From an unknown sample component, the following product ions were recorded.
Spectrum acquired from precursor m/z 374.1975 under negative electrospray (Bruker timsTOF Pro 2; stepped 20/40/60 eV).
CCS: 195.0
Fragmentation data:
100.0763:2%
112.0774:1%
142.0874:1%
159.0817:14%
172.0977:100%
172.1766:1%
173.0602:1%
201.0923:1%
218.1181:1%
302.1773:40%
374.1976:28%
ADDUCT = [M-H]-
FORMULA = C21H29NO5
SMILES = COc1ccc2c(c1)CCCC2CC(=O)N(CCC(=O)O)C1CCOCC1
